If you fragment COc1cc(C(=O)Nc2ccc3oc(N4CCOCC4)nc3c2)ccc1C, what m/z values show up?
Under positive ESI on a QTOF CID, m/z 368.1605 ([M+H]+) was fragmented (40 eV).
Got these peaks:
368.1614/1000, 135.0445/505, 149.0601/503, 219.1007/424, 324.1347/320, 353.1378/241, 309.1117/134, 218.0927/114, 310.1175/68, 175.0747/61, 121.0648/49, 221.0933/48, 177.0663/40, 220.0849/29, 246.0875/27, 91.0546/24, 202.0611/24
Collision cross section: 201.1
